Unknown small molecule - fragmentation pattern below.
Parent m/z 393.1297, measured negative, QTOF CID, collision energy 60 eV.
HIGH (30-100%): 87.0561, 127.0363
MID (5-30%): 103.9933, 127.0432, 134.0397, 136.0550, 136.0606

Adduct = [M+HCOO]-
Precursor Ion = C16H23F2N2O5S-
Formula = C15H22F2N2O3S
Smiles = CCN(C(=O)NCCc1cccc(F)c1F)C(C)CS(C)(=O)=O
Name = 1-[2-(2,3-difluorophenyl)ethyl]-3-ethyl-3-(1-methanesulfonylpropan-2-yl)urea
